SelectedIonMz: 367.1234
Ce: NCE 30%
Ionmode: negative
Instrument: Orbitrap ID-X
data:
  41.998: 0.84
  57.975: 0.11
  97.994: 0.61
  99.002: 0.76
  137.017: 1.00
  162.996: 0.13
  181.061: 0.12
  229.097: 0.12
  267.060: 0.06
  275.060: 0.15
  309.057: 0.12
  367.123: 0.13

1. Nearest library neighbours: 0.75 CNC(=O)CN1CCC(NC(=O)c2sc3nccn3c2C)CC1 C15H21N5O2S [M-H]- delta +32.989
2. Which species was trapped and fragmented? [M-H]-
3. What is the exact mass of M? 368.1307
4. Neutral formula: C19H20N4O2S
5. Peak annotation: 309.057 C16H11N3O2S-; 275.060 C12H11N4O2S-; 267.060 C15H11N2OS-; 229.097 C13H13N2O2-; 162.996 C7H3N2OS-; 137.017 C6H5N2S-; 41.998 CNO-
6. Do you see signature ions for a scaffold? 41.998 = cyanate
7. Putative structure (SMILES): O=C1NCCCN(C(=O)Cc2csc3nccn23)C1Cc1ccccc1
